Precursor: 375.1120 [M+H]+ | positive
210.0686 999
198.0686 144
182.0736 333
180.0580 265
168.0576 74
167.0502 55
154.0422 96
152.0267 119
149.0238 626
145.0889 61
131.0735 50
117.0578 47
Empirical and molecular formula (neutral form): C19H19ClN2O4
Fragment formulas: 210.0686 C11H13ClNO+; 182.0736 C10H13ClN+; 149.0238 C8H5O3+
Annotation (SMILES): O=C(O)c1ccc(C(=O)NCc2cc(Cl)ccc2N2CCOCC2)cc1
Instrument: Bruker timsTOF Pro 2
CE: 40 eV
Collision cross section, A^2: 191.5
